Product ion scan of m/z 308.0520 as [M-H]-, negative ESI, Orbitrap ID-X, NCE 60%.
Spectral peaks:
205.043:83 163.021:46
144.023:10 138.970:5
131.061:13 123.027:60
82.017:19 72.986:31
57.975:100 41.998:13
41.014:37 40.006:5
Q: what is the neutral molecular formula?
C13H15N3O2S2
Proposed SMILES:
COCc1nnc(NC(=O)CSc2ccc(C)cc2)s1
